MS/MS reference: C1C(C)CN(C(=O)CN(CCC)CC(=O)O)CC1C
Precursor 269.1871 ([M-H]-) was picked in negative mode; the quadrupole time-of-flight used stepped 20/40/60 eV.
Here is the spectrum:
86.0238 12 C3H4NO2-
112.0764 9 C6H10NO-
128.0714 73 C6H10NO2-
156.0666 29 C7H10NO3-
269.1870 100 C14H25N2O3-
CCS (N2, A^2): 179.9
